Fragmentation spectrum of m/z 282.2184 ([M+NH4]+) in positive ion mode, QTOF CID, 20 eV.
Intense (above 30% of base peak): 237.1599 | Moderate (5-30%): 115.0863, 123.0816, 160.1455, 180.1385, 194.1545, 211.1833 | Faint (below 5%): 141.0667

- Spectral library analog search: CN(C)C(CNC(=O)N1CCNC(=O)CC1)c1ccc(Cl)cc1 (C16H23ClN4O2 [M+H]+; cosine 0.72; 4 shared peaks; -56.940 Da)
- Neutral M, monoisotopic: 264.1838
- Candidate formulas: C8H24N8S (+0.4 ppm), C15H24N2O2 (+3.0 ppm), C13H29O3P (-3.2 ppm); 8 CHNOPSFCl formulas within 10 ppm
- So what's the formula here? C15H24N2O2
- 2D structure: C1CCCC(=CC(=O)N2CC(C(N)=O)CCC2C)C1
- Annotated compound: 1-(2-cyclohexylideneacetyl)-6-methylpiperidine-3-carboxamide
